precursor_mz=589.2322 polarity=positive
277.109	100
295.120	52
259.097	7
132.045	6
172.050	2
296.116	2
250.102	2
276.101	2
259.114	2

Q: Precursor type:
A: [2M+H]+
Q: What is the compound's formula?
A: C16H14N4O2
Q: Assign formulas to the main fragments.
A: 295.120 C16H15N4O2+, 277.109 C16H13N4O+, 132.045 C8H6NO+
Q: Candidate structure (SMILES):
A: O=C(Nc1cccc(CO)c1)c1cccc(-c2ncn[nH]2)c1
Q: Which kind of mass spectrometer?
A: Bruker timsTOF Pro 2
Q: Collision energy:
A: 20/40/60 eV combined
Q: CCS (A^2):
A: 223.3
